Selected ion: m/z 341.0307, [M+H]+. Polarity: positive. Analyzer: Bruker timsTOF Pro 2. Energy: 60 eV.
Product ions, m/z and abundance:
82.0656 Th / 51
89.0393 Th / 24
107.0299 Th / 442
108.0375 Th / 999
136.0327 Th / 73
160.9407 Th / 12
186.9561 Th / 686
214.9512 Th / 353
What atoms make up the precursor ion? C14H15BrFN2O2+
Determine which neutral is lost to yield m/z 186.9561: C7H10N2O2
Chemical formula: C14H14BrFN2O2
Best-matching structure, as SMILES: CCc1nc(CNC(=O)c2c(F)ccc(Br)c2C)co1
